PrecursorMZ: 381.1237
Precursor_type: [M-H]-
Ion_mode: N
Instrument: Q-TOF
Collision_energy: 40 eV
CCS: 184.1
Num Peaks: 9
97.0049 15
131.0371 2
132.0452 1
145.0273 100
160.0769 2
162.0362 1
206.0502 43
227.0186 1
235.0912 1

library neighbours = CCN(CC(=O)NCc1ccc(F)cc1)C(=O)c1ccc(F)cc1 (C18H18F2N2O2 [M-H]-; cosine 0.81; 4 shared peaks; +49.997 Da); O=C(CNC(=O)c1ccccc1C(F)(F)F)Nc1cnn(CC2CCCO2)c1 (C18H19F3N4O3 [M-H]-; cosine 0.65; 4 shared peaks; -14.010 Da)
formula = C19H18F4N2O2
name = 2-{N-ethyl-1-[2-(trifluoromethyl)phenyl]formamido}-N-[(4-fluorophenyl)methyl]acetamide
smiles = CCN(CC(=O)NCc1ccc(F)cc1)C(=O)c1ccccc1C(F)(F)F
